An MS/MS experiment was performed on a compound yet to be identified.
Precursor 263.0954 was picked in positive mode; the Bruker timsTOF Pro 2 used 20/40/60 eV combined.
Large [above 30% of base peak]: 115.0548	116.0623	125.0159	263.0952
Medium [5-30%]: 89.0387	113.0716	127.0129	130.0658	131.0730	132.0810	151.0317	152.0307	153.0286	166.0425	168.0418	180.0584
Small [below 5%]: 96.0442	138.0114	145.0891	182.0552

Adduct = [M+H]+
Fragments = 180.0584 C10H11ClN+, 166.0425 C9H9ClN+, 151.0317 C9H8Cl+, 131.0730 C9H9N+, 125.0159 C7H6Cl+, 116.0623 C9H8+, 115.0548 C9H7+, 113.0716 C5H9N2O+
Diagnostic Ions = 125.0159 = chlorobenzyl
Formula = C14H15ClN2O
Smiles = c1cc(Cl)ccc1C1(NCc2cc(C)on2)CC1
